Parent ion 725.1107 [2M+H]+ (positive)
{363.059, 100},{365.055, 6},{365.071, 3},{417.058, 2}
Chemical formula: C15H14N4O3S2. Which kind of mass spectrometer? Bruker timsTOF Pro 2. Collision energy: 20 eV. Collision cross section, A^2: 246.8.
